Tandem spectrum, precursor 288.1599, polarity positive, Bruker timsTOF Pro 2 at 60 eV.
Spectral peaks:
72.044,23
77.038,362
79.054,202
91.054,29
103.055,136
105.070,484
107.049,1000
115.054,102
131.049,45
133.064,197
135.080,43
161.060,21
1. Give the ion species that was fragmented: [M+H-NH3]+
2. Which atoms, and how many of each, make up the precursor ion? C17H22NO3+
3. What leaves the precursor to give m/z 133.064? C8H13NO2
4. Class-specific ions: 107.049 = hydroxybenzyl; 91.054 = benzyl/tropylium; 77.038 = phenyl
5. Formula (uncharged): C17H24N2O3
6. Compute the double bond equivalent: 7
7. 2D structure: CCOc1ccc(CC(CNC(=O)C2CCC2)C(N)=O)cc1
8. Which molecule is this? 3-(cyclobutylformamido)-2-[(4-ethoxyphenyl)methyl]propanamide
